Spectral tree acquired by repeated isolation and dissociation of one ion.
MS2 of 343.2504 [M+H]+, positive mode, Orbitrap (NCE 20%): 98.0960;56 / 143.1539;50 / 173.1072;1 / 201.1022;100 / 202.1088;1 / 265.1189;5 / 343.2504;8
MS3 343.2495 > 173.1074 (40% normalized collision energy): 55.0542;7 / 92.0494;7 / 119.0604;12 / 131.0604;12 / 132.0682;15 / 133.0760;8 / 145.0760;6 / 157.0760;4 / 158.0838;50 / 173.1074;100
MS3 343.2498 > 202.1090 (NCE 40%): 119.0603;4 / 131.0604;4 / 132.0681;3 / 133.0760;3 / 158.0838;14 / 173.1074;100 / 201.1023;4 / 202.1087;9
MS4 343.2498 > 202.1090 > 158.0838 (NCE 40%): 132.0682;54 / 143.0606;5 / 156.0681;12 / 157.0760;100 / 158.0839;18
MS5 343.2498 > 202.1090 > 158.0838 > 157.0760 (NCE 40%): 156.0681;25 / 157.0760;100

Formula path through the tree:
C20H31N4O+ -(C9H18N2O)-> C11H13N2+
C20H31N4O+ -(C8H17N2)-> C12H14N2O+ -(C2H4O)-> C10H10N2+ -(H)-> C10H9N2+
1. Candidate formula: C20H30N4O
2. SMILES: C1CC(CN(C)C)CCN1C(=O)C(C)(C)Cc1nc2ccccc2[nH]1
